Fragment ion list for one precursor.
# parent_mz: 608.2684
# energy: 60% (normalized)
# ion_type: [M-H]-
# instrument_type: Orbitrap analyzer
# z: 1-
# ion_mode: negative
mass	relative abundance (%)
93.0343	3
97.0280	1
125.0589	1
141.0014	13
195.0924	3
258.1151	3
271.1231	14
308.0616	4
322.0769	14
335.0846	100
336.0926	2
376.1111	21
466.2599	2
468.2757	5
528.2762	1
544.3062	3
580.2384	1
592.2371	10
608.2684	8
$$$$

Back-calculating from [M-H]-, 608.2684 + 1.0073 yields a neutral mass of 609.2757 Da.
235 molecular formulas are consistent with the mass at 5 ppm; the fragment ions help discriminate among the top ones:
C28H41F5N3O4P +0.3 ppm, 96%
C28H42ClFN7O3P -0.4 ppm, 99%
C30H39F4N5O2S -0.6 ppm, 97%
C35H39N5O3S -2.8 ppm, 100%
Best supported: C35H39N5O3S, mass error -2.8 ppm, RDBE 19.
Consistent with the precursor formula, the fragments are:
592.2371 C34H34N5O3S-, loss of CH4
468.2757 C29H34N5O-, loss of C6H4O2S
335.0846 C19H15N2O2S-, loss of C16H23N3O
141.0014 C6H5O2S-, loss of C29H33N5O
Putative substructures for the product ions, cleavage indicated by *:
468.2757 *Nc1ccc(-c2ccc(CCCc3nn(Cc4ccc(C(C)(C)C)cc4)c(=O)n3CC)cc2)nc1
335.0846 *CCc1ccc(-c2ccc(NS(=O)(=O)c3ccccc3)cn2)cc1
141.0014 *S(=O)(=O)c1ccccc1
Everything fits CCn1c(CCCc2ccc(-c3ccc(NS(=O)(=O)c4ccccc4)cn3)cc2)nn(Cc2ccc(C(C)(C)C)cc2)c1=O, a C35H39N5O3S molecule.
